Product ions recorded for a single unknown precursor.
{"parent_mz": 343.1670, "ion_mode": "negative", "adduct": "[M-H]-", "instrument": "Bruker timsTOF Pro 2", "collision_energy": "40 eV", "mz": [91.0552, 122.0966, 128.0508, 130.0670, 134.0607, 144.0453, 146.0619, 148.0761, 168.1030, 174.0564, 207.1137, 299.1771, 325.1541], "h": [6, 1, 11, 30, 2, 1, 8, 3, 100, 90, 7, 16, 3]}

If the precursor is [M-H]-, then M = 343.1670 + 1.0073 = 344.1743 Da.
For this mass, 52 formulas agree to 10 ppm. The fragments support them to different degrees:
C12H24N8O2S 0.0 ppm, 100%
C19H24N2O4 +1.9 ppm, 100%
C13H25N6O3P +4.9 ppm, 100%
C12H21FN8O3 +6.4 ppm, 100%
Rather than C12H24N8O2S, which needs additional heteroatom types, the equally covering C19H24N2O4 is selected (+1.9 ppm, RDBE 9).
Product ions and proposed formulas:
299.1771 C18H23N2O2-, loss of carbon dioxide (CO2)
174.0564 C10H8NO2-, loss of C9H15NO2
168.1030 C9H14NO2-, loss of C10H9NO2
130.0670 C9H8N-, loss of C10H15NO4
128.0508 C9H6N-, loss of C10H17NO4
In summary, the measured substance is Cc1ccccc1C(=O)NCC(=O)N1C(C(=O)O)CC2CCCCC21, of composition C19H24N2O4.
